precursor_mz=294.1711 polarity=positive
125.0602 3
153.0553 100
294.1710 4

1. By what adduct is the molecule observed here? [M+H]+
2. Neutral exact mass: 293.1627
3. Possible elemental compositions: C17H19N5 (-0.8 ppm), C16H23NO4 (+3.8 ppm), C11H24ClN5O2 (+6.7 ppm), C16H24ClN3 (-7.0 ppm); 15 CHNOPSFCl formulas within 10 ppm
4. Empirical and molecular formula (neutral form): C16H23NO4
5. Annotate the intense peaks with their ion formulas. 153.0553 C8H9O3+, 125.0602 C7H9O2+
6. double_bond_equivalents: 6
7. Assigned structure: o1c(CN(CC2CCOC2)C2CC2)cc(C)c1C(=O)OC
8. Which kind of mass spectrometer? Bruker timsTOF Pro 2
9. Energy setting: 20 eV
